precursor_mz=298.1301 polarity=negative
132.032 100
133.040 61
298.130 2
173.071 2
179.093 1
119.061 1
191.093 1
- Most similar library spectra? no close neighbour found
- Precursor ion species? [M-H]-
- How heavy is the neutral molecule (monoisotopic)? 299.1382
- What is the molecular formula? C15H17N5O2
- Annotated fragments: 133.040 C7H5N2O-
- Propose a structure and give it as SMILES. n1c(NC2CCc3nc(COC)nn3C2)oc2ccccc12
- Which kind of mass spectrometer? Orbitrap ID-X
- Energy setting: 45% (normalized)
